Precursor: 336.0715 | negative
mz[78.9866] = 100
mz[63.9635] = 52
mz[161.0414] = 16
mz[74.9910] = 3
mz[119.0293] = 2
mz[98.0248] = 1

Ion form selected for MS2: [M-H]-
Elemental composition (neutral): C16H16FNO4S
Product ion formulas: 161.0414 C10H6FO-; 78.9866 CH3O2S-; 63.9635 O2S-
Structure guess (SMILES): O=C(NC1(C)CCS(=O)(=O)C1)c1ccc(-c2ccc(F)cc2)o1
Chemical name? 5-(4-fluorophenyl)-N-(3-methyl-1,1-dioxo-1lambda6-thiolan-3-yl)furan-2-carboxamide
MS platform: Bruker timsTOF Pro 2
Collision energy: 40 eV
Collision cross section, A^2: 181.2
